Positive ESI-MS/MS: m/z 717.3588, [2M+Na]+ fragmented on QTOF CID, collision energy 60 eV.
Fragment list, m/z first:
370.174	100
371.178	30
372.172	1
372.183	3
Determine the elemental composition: C18H25N3O4
Which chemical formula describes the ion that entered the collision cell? C36H50N6NaO8+
Main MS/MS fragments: 370.174 C18H25N3NaO4+
